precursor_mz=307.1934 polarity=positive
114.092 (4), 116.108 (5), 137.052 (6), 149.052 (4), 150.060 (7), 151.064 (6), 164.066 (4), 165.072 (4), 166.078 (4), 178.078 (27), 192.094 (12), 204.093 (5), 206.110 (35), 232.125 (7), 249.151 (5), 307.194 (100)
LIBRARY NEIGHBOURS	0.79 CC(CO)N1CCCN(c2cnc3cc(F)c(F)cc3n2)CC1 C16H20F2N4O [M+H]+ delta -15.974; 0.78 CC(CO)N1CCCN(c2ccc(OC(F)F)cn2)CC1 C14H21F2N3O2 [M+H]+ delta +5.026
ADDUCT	[M+H]+
FORMULA	C16H23FN4O
SMILES	CC(CO)N1CCCN(c2nc3c(F)cccc3n2C)CC1
NAME	2-[4-(4-fluoro-1-methyl-1H-1,3-benzodiazol-2-yl)-1,4-diazepan-1-yl]propan-1-ol
INSTRUMENT	Bruker timsTOF Pro 2
COLLISION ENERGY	20/40/60 eV combined
CCS	166.7
